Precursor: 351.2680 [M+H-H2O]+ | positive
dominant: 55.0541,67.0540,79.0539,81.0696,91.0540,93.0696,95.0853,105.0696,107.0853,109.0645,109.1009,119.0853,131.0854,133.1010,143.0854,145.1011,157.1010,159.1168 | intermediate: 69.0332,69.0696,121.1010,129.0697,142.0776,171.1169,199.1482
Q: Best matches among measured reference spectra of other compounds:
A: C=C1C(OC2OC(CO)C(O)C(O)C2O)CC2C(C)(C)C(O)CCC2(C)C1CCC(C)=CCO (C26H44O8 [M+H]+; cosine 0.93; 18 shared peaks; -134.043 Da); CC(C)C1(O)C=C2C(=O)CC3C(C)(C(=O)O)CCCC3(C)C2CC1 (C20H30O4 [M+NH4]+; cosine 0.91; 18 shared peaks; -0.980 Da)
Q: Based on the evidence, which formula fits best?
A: C25H36O2
Q: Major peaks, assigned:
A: 105.0696 C8H9+; 81.0696 C6H9+; 67.0540 C5H7+
Q: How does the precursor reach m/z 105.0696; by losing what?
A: C17H26O
Q: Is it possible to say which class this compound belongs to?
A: Lipids and lipid-like molecules > Prenol lipids > Sesterterpenoids
Q: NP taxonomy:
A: Terpenoids; Sesterterpenoids
Q: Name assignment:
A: (6a)-21,21-O-dihydroophiobolin G
Q: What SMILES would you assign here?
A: CC(C)=CC=CC(C)C1CCC2(C)CC3C(C)=CC(=O)C3C(CO)=CCC12
Q: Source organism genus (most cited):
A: Aspergillus
Q: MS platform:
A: Orbitrap ID-X
Q: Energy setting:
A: NCE 60
